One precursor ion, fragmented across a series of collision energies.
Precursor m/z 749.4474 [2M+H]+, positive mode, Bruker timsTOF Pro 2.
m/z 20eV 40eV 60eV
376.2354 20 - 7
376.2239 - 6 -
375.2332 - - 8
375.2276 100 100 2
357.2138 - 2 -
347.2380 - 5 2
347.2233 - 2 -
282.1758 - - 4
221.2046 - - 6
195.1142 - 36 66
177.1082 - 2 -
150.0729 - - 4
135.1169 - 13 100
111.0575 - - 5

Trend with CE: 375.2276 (C21H31N2O4+) dominant early, 135.1169 (C10H15+) dominant late.
Question: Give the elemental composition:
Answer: C21H30N2O4
Question: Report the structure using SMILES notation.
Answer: O=C(N1CCN(C(=O)C2(C(=O)O)CCC2)CC1)C12CC3CC(CC(C3)C1)C2
